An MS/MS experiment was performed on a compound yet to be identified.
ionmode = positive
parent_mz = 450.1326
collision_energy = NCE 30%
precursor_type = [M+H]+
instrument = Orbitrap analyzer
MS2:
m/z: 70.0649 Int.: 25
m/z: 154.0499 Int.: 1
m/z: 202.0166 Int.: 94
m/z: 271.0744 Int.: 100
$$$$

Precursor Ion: C20H24N3O7S+
Diagnostic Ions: 70.0649 = pyrrolinium (proline/pyrrolidine immonium)
Formula: C20H23N3O7S
Rdbe: 11
Groups: ester, amide, methoxy, sulfonamide, benzene ring, pyrrolidine
Smiles: COC(=O)c1cc(S(=O)(=O)N2CCCC2C(=O)Nc2ccc3c(c2)OCCO3)cn1C
